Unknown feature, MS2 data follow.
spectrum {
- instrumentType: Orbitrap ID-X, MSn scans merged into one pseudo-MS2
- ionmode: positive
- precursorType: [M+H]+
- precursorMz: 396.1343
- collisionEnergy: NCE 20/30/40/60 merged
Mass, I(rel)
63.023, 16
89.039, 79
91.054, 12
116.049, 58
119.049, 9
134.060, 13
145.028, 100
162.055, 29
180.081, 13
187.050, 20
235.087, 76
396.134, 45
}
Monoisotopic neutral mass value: 395.1270. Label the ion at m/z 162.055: C9H8NO2+. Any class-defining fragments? 91.054 = benzyl/tropylium. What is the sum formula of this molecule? C24H17N3O3. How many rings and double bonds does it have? 18. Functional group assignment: amide; nitrile; benzene ring; furan. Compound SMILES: N#Cc1ccccc1COc1ccc(C=NNC(=O)c2cc3ccccc3o2)cc1.
